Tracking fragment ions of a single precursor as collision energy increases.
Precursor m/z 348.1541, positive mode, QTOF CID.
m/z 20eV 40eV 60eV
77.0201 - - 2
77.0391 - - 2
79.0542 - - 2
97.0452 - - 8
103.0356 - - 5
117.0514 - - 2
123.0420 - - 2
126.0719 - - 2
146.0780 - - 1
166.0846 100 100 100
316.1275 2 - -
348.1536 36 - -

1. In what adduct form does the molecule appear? [M+H]+
2. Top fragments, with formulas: 166.0846 C7H11F3N+
3. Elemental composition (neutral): C15H20F3N3O3
4. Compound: methyl 5-methyl-3-{2-[4-(trifluoromethyl)piperidin-1-yl]acetamido}-1H-pyrrole-2-carboxylate
5. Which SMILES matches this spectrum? COC(=O)c1[nH]c(C)cc1NC(=O)CN1CCC(C(F)(F)F)CC1
